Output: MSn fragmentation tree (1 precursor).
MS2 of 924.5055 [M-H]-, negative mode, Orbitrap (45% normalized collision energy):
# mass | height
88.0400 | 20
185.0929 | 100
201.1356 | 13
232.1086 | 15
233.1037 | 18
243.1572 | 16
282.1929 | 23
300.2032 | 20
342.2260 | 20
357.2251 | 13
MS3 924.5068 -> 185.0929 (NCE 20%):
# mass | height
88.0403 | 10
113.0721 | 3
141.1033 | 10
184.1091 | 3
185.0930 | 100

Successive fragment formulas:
C43H66N13O10- -(C35H53N11O7)-> C8H13N2O3-
Deduce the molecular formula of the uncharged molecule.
C43H67N13O10
What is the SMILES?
C1CC(C(=O)NC(C)C(=O)O)N(C(=O)C(Cc2cnc[nH]2)NC(=O)C(NC(=O)C(Cc2ccc(O)cc2)NC(=O)C(NC(=O)C(CCCN=C(N)N)NC(=O)CNC)C(C)C)C(C)CC)C1
